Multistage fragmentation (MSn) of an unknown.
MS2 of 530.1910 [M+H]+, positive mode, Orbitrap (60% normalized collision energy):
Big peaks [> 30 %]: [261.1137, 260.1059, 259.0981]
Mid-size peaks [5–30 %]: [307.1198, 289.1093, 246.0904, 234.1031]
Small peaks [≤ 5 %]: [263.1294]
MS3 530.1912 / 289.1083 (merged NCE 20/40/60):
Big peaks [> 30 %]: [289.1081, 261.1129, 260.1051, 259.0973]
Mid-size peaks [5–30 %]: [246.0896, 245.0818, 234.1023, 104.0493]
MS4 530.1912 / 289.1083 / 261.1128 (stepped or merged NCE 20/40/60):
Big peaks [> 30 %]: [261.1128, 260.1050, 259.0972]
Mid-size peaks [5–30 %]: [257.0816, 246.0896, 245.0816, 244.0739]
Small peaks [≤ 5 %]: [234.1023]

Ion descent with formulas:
C28H23F3N7O+, minus C11H10F3N3 gives C17H13N4O+, minus CO gives C16H13N4+
Q: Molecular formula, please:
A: C28H22F3N7O
Q: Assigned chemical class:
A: Anilides
Q: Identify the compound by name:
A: Nilotinib
Q: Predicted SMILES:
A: c1(C(=O)Nc2cc(-n3cnc(C)c3)cc(C(F)(F)F)c2)ccc(C)c(Nc2nccc(-c3cccnc3)n2)c1
